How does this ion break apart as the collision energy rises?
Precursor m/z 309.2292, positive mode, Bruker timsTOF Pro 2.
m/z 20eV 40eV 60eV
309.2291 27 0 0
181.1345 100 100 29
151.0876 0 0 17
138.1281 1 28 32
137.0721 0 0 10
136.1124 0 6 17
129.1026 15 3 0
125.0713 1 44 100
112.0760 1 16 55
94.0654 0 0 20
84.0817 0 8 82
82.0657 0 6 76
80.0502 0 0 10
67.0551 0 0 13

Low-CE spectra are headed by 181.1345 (C10H17N2O+); high-CE spectra are headed by 125.0713 (C6H9N2O+).
ADDUCT	[M+H]+
FRAGMENTS	181.1345 C10H17N2O+, 151.0876 C8H11N2O+, 138.1281 C9H16N+, 136.1124 C9H14N+, 129.1026 C6H13N2O+, 125.0713 C6H9N2O+, 112.0760 C6H10NO+, 94.0654 C6H8N+
FORMULA	C16H28N4O2
SMILES	C=C(C)CN1CCC(NC(=O)N2CCC(C(N)=O)CC2)CC1
